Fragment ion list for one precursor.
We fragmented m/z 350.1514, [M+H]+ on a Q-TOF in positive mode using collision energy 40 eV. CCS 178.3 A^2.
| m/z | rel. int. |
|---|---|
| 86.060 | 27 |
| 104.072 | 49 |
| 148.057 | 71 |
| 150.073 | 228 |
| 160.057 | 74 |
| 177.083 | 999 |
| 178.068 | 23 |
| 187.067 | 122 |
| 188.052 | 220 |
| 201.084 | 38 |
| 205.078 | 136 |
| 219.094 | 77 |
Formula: C17H20FN3O4
Smiles: CC(=O)NC(Cc1c[nH]c2cc(F)ccc12)C(=O)NCC(C)C(=O)O
